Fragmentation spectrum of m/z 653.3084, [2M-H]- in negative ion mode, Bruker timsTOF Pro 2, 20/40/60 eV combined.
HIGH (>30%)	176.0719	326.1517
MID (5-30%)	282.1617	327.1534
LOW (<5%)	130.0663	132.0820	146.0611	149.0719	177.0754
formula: C18H21N3O3
precursor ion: C36H41N6O6-
fragments: 326.1517 C18H20N3O3-; 282.1617 C17H20N3O-; 176.0719 C10H10NO2-
rdbe: 10
smiles: Cc1nn(C)c(C)c1CC(=O)N1CC(CC(=O)O)c2ccccc21
